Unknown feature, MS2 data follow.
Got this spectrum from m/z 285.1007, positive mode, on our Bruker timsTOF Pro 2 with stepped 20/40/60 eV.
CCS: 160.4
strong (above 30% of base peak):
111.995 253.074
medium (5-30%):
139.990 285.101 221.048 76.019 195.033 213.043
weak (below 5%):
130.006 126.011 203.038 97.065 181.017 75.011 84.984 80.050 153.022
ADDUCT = [M+H]+
PRECURSOR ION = C13H18ClN2O3+
FORMULA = C13H17ClN2O3
RDBE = 6
GROUPS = amide; methoxy; pyridine; pyrrolidine; aryl chloride
SMILES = c1nc(C(=O)N2CC(OC)CC2COC)ccc1Cl
